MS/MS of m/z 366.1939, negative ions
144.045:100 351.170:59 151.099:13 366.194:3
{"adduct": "[M-H]-", "formula": "C20H25N5O2", "neutral_losses": "CH3 (a methyl radical) to 351.170", "smiles": "CCn1cnnc1C1CCN(C(=O)Cc2c[nH]c3ccc(OC)cc23)CC1", "instrument": "Bruker timsTOF Pro 2", "collision_energy": "40 eV", "ccs": "183.7"}
